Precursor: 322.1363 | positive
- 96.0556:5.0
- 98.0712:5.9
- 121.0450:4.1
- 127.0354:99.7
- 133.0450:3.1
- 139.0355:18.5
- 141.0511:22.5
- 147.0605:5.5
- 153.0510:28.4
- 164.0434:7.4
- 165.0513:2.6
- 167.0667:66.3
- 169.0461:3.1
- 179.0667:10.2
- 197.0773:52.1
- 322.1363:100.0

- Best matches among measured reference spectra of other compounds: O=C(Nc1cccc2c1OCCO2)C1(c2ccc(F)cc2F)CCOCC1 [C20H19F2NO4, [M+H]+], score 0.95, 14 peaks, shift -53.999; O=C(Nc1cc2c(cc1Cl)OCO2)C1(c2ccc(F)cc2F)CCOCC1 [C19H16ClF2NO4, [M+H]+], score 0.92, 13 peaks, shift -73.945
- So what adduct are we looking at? [M+H]+
- Give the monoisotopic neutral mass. 321.1289
- Identify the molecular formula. C16H17F2N3O2
- Precursor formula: C16H18F2N3O2+
- Proposed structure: Cn1cc(NC(=O)C2(c3ccc(F)cc3F)CCOCC2)cn1
- Name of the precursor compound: 4-(2,4-difluorophenyl)-N-(1-methyl-1H-pyrazol-4-yl)oxane-4-carboxamide
- MS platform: Orbitrap ID-X
- CE: stepped or merged NCE 20/45/60
